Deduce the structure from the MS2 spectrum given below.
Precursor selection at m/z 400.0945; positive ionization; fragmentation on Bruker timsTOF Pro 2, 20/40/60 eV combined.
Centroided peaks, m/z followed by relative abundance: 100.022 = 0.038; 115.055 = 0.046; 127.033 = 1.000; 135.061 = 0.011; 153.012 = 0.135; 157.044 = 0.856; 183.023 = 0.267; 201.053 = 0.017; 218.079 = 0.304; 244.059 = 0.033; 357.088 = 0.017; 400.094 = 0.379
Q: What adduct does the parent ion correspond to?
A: [M+H]+
Q: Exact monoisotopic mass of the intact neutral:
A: 399.0864
Q: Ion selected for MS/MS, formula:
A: C17H17F3N3O3S+
Q: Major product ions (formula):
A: 218.079 C10H11F3NO+, 157.044 C6H9N2OS+, 153.012 C6H5N2OS+, 127.033 C5H7N2S+, 115.055 C9H7+, 100.022 C4H6NS+
Q: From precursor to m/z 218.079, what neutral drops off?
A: C7H6N2O2S
Q: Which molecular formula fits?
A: C17H16F3N3O3S
Q: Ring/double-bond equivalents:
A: 10
Q: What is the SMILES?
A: O=C(Nc1nc2c(s1)COCC2)NC1(c2cccc(OC(F)(F)F)c2)CC1
